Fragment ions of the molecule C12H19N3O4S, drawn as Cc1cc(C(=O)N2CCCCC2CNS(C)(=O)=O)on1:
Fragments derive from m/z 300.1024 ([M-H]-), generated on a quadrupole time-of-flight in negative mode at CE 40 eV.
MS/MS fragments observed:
63.962[12][O2S-] 78.973[19][HNO2S-] 78.986[28][CH3O2S-] 82.029[5][C4H4NO-] 93.997[100][CH4NO2S-] 189.070[2][C7H13N2O2S-] 191.090[2] 217.064[13][C8H13N2O3S-]
CCS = 169.2
